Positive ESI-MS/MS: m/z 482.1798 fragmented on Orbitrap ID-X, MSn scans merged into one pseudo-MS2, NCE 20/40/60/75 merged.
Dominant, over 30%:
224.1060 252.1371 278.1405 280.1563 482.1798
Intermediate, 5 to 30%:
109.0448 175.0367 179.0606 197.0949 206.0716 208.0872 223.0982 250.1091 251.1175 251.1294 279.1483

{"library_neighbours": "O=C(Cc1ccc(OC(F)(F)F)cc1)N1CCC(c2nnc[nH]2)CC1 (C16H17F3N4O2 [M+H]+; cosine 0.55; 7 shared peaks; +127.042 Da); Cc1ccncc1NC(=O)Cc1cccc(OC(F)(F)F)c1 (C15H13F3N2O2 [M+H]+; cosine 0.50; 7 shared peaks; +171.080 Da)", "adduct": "[M+H]+", "formula": "C25H22F3N5O2", "groups": "amide; benzene ring; pyrimidine; trifluoromethyl", "name": "RIPK1-IN-7", "smiles": "c1c(-c2cn(CC)c3ncnc(N)c23)ccc2c1CCN2C(=O)Cc1cccc(OC(F)(F)F)c1"}
